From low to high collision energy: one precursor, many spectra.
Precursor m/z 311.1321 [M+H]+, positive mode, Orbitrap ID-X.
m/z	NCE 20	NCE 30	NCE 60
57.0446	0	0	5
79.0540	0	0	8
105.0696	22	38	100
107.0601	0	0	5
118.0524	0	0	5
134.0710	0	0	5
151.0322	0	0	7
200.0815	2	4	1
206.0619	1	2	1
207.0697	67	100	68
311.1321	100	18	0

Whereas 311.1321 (C17H19N4S+) is the most intense fragment under gentle conditions, 105.0696 (C8H9+) prevails under harsh ones.
{"formula": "C17H18N4S", "smiles": "Cc1ccc(CSc2nnc(-c3ccc(N)cc3)n2C)cc1"}
